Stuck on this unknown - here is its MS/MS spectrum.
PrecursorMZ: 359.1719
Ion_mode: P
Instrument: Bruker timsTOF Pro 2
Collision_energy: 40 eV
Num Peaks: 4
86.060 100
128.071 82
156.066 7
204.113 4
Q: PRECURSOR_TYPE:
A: [M+H]+
Q: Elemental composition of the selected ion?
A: C18H23N4O4+
Q: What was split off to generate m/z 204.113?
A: C7H9NO3
Q: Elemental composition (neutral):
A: C18H22N4O4
Q: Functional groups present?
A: amide, benzene ring, piperazine, morpholine
Q: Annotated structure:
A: CC(=O)N1CCOCC1C(=O)N1CCN(c2nc3ccccc3o2)CC1
